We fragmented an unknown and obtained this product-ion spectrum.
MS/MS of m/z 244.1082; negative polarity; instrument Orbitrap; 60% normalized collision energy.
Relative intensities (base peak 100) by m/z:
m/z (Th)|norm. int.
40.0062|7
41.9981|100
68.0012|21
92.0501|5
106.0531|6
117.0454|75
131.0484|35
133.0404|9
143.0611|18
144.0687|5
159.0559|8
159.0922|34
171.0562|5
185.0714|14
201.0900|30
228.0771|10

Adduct [M-H]- -> M = 244.1082 + 1.0073 = 245.1155 Da
5 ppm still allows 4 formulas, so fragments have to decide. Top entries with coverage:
C8H16ClN7 -0.4 ppm, 6%
C10H19ClF3N -1.4 ppm, 0%
C8H15F4N3O +1.4 ppm, 45%
C13H15N3O2 -3.9 ppm, 100%
In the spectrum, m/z 159.0922 is attributed to C10H11N2- from C13H15N3O2, which C8H15F4N3O cannot reproduce.
With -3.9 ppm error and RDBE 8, C13H15N3O2 fits the fragments better than the alternatives.
Going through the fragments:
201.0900 C11H11N3O-, loss of C2H3O
159.0922 C10H11N2-, loss of C3H3NO2
143.0611 C9H7N2-, loss of C4H7NO2
131.0484 C7H5N3-, loss of C6H9O2
117.0454 C7H5N2-, loss of C6H9NO2
68.0012 C2N2O-, loss of C11H14NO
41.9981 CNO-, loss of C12H14N2O; cyanate
Observed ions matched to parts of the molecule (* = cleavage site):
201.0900 *Nc1ccc(C2=NNC(=O)CC2C)cc1
Pretty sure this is CC(=O)Nc1ccc(C2=NNC(=O)CC2C)cc1 - formula checks out as C13H15N3O2.
Closely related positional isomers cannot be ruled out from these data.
